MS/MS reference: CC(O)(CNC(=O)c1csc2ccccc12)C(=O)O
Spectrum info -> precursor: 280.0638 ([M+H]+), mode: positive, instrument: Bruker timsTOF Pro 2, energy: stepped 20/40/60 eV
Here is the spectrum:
strong (>30%): 161.006 [C9H5OS+]
medium (5-30%): 89.039 133.011 [C8H5S+]
